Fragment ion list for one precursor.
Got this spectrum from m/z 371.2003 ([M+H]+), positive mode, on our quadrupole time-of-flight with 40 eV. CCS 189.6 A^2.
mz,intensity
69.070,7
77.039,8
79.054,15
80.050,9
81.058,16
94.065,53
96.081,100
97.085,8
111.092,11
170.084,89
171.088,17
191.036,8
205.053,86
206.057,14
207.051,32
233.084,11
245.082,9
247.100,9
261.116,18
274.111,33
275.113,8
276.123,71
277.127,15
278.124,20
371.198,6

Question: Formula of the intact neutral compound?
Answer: C21H27ClN4
Question: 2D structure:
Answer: CC1(C)Cc2c(cnn2-c2ccccc2Cl)CN(CC23CNCC2C3)C1
